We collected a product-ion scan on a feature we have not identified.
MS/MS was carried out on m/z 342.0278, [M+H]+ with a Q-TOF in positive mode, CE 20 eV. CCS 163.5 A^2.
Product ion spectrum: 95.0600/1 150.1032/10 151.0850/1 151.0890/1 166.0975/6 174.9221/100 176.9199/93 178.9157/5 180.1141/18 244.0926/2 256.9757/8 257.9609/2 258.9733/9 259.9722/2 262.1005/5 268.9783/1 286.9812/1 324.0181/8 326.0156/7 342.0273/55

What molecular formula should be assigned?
C13H16BrN3OS
Structure, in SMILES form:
Cn1ccnc1C1OCCC1NCc1ccc(Br)s1
Name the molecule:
(2S,3S)-N-[(5-bromothiophen-2-yl)methyl]-2-(1-methyl-1H-imidazol-2-yl)oxolan-3-amine
